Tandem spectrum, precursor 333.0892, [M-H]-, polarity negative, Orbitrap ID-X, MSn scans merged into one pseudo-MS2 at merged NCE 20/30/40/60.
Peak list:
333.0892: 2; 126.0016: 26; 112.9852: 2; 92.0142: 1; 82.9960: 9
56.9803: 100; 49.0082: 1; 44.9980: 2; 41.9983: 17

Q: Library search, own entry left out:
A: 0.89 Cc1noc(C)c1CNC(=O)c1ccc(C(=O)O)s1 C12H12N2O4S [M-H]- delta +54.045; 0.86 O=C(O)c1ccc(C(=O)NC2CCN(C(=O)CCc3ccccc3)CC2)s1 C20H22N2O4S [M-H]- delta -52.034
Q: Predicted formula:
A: C14H17F3N2O2S
Q: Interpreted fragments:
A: 126.0016 C5H4NOS-; 82.9960 C4H3S-; 41.9983 CNO-
Q: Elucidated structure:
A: NC(=O)c1ccc(C(=O)NCC2CCC(C(F)(F)F)CC2)s1
